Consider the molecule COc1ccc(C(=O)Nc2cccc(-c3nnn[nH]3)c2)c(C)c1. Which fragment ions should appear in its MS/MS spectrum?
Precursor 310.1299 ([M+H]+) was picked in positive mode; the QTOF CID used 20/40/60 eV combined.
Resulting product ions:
m/z 149.0604, 100; 282.1247, 24; 121.0653, 24; 91.0546, 14; 77.0394, 5; 123.0810, 4; 78.0466, 3; 160.0513, 3
